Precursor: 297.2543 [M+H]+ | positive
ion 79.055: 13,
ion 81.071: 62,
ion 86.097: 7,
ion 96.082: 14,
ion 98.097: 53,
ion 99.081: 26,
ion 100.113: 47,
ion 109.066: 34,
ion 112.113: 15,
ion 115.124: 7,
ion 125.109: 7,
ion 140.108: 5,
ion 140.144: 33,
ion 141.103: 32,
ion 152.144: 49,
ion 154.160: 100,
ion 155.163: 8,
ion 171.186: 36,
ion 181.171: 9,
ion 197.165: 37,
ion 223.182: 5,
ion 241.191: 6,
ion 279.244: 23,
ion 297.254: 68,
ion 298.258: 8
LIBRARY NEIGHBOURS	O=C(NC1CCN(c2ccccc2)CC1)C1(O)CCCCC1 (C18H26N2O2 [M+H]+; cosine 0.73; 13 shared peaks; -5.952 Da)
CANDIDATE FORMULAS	C17H32N2O2 (+2.2 ppm), C10H29FN8O (+7.4 ppm)
FORMULA	C17H32N2O2
SMILES	C(C(C)C)N1CCCC(CNC(=O)C2(O)CCCCC2)C1
INSTRUMENT	Bruker timsTOF Pro 2
COLLISION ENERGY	40 eV
CCS	179.3
